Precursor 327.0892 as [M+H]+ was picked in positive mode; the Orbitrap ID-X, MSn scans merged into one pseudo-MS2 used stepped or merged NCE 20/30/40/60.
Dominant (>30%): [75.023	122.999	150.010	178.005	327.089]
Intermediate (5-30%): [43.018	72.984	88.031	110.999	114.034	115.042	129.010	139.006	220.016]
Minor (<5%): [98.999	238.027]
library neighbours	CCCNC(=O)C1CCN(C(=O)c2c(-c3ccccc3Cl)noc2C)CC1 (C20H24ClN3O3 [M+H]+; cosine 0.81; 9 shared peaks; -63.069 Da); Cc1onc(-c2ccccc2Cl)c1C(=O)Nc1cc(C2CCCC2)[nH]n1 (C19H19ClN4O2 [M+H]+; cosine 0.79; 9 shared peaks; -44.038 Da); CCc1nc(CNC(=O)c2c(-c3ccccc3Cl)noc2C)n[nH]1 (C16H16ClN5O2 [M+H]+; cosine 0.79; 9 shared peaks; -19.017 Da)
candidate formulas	C8H13ClF2N8O2 (+0.4 ppm), C18H15ClN2O2 (-0.9 ppm), C14H13F3N4S (+1.9 ppm), C12H10N10S (+2.6 ppm), C10H12FN8O2P (+4.4 ppm); 36 CHNOPSFCl formulas within 5 ppm
formula	C18H15ClN2O2
fragments	178.005 C9H5ClNO+, 150.010 C8H5ClN+, 75.023 C6H3+
smiles	Cc1onc(-c2ccccc2Cl)c1C(=O)N(C)c1ccccc1
